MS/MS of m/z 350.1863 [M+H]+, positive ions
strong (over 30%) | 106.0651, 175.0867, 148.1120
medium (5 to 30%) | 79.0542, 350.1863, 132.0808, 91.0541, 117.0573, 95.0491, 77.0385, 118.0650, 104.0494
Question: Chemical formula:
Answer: C21H23N3O2
Question: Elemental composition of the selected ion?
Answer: C21H24N3O2+
Question: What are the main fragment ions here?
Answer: 175.0867 C10H11N2O+, 148.1120 C10H14N+, 106.0651 C7H8N+
Question: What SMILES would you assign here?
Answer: CC1CCc2ccccc2N1C(=O)CNc1ccc2c(c1)C(=O)NCC2
Question: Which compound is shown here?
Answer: 7-{[2-(2-methyl-1,2,3,4-tetrahydroquinolin-1-yl)-2-oxoethyl]amino}-1,2,3,4-tetrahydroisoquinolin-1-one
Question: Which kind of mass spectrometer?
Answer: Orbitrap ID-X, MSn scans merged into one pseudo-MS2
Question: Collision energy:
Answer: stepped or merged NCE 15/20/30/40/60
